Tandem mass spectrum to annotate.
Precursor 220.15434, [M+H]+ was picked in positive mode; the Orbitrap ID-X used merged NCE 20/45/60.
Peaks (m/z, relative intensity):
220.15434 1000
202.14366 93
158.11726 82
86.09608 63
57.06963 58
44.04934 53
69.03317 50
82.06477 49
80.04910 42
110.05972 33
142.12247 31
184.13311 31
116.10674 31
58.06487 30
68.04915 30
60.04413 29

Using [M+H]+, the arithmetic 220.15434 - 1.0073 gives 219.1471 Da for M.
Only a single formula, C10H21NO4, lies within 5 ppm of the measured mass (0.0 ppm, RDBE 1).
Diagnostic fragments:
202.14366 C10H20NO3+, loss of water (H2O)
158.11726 C8H16NO2+, loss of C2H6O2
110.05972 C6H8NO+, loss of C4H14O3
86.09608 C5H12N+, loss of C5H10O4
82.06477 C5H8N+, loss of C5H14O4
80.04910 C5H6N+, loss of C5H16O4
69.03317 C4H5O+, loss of C6H17NO3
57.06963 C4H9+, loss of C6H13NO4; butyl cation
44.04934 C2H6N+, loss of C8H16O4
Substructures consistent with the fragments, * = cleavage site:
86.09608 *CN(*)CCCC
82.06477 *CN(*)CCCC
57.06963 *CCCC
Annotated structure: Miglustat (C10H21NO4), CCCCN1CC(O)C(O)C(O)C1CO
